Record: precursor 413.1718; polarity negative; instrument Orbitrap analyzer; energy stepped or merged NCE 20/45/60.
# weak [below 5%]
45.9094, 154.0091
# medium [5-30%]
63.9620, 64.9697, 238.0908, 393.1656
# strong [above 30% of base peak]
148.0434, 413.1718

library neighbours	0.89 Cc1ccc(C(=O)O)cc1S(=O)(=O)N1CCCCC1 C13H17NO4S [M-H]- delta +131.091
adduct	[M-H]-
candidate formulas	C20H28F2N2O3S (+0.5 ppm), C19H33ClF2O3S (-3.9 ppm), C20H31O7P (-4.0 ppm); 63 CHNOPSFCl formulas within 5 ppm
formula	C20H28F2N2O3S
fragments	393.1656 C20H26FN2O3S-; 238.0908 C12H16NO2S-; 148.0434 C5H10NO2S-; 64.9697 HO2S-; 63.9620 O2S-
groups	amide, sulfonamide, benzene ring, piperidine
smiles	Cc1ccc(S(=O)(=O)N2CCCCC2)cc1C(=O)NCC1CCC(F)(F)CC1
